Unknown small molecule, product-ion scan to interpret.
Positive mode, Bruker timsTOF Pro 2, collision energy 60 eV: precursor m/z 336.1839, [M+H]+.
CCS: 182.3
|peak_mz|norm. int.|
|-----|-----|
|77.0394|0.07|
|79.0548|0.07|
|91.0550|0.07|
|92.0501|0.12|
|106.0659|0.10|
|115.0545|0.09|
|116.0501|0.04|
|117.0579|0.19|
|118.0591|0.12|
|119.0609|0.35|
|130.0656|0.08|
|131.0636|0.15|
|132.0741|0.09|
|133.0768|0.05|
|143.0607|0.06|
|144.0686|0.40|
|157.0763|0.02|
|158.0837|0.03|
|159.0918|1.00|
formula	C16H22FN5O2
smiles	CC(NC(=O)NCCc1nn(C)c2ccccc12)C(=O)NCCF
